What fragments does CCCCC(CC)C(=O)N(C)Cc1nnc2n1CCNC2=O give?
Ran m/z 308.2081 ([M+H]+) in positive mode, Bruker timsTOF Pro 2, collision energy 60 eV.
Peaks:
- 139.062:1.00
- 97.040:0.18
- 114.066:0.17
- 151.062:0.08
- 96.019:0.08
- 152.069:0.08
- 70.029:0.06
- 83.047:0.05
